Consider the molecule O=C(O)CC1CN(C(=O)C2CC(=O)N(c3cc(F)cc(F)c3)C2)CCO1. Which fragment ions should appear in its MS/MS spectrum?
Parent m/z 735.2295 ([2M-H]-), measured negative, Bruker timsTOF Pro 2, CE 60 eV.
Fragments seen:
mass_to_charge <- c(142.0508, 144.0664, 182.0824, 194.0813, 196.0584, 210.0356, 222.0371, 240.0480)
relInt <- c(8, 11, 12, 3, 7, 3, 100, 44)
ion <- c("C6H8NO3-", "C6H10NO3-", "C9H12NO3-", "C10H12NO3-", "C10H8F2NO-", NA, "C11H6F2NO2-", NA)
